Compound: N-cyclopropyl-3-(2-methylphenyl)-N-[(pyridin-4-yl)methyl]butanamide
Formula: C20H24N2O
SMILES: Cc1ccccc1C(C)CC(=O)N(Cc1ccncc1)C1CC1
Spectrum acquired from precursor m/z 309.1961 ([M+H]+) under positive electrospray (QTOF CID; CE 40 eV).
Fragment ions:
80.050 13 C5H6N+
91.054 8 C7H7+
92.050 11 C6H6N+
93.057 96 C6H7N+
105.070 8 C8H9+
106.065 24 C7H8N+
107.063 9
117.070 7 C9H9+
119.086 100 C9H11+
132.081 12 C9H10N+
133.077 18 C8H9N2+
147.092 7 C9H11N2+
148.100 20 C9H12N2+
149.108 40 C9H13N2+
309.197 10 C20H25N2O+
Ion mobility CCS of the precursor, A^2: 172.6
